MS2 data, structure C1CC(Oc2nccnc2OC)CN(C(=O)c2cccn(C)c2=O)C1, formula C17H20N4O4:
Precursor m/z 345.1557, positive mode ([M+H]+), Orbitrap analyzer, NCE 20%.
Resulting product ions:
idx, m/e, INTENSITY, label
1, 219.1129, 100, C12H15N2O2+
2, 165.0658, 30, C8H9N2O2+
3, 154.0497, 25, 
4, 136.0398, 4, C7H6NO2+
